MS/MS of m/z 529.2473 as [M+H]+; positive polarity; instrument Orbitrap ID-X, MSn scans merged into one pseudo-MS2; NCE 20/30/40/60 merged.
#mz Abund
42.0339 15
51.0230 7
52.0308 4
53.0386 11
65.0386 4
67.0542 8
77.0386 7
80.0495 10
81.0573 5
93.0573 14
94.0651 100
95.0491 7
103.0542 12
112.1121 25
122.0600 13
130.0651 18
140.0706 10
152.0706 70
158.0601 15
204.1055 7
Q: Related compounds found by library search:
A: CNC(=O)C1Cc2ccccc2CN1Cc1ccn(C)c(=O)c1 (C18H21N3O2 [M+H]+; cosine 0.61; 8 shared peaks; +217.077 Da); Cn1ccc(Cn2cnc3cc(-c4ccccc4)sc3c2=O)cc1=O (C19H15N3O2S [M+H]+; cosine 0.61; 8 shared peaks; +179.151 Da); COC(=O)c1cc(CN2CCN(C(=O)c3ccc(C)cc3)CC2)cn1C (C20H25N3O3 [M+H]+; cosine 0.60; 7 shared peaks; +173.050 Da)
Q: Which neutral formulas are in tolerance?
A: C28H29FN8O2 (+0.5 ppm), C27H36N4O5S (-1.2 ppm), C27H34ClFN6O2 (-2.9 ppm), C27H41FO5S2 (+3.9 ppm), C22H39ClF6N2OS (+4.6 ppm); 167 CHNOPSFCl formulas within 5 ppm
Q: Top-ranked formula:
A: C27H36N4O5S
Q: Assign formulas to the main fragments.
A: 158.0601 C10H8NO+; 152.0706 C8H10NO2+; 130.0651 C9H8N+; 122.0600 C7H8NO+; 112.1121 C7H14N+; 94.0651 C6H8N+; 93.0573 C6H7N+; 42.0339 C2H4N+
Q: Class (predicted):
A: Indolecarboxylic acids and derivatives
Q: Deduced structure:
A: c12ccccc1c(C(=O)NCc1c(OC)cc(C)[nH]c1=O)c(C)n2C(C)C1CCN(S(=O)(=O)CC)CC1
